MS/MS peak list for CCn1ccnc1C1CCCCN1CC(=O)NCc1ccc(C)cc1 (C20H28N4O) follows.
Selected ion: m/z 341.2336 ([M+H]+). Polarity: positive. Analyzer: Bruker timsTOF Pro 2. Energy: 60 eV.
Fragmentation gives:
<pre>
163.1236(3) C10H15N2+
135.0919(4) C8H11N2+
105.0703(86) C8H9+
103.0548(6) C8H7+
98.0968(2) C6H12N+
97.0780(23) C5H9N2+
96.0811(100) C6H10N+
94.0655(5) C6H8N+
81.0578(4) C5H7N+
80.0501(3) C5H6N+
79.0548(11) C6H7+
77.0392(8) C6H5+
69.0452(6) C3H5N2+
68.0501(4) C4H6N+
</pre>
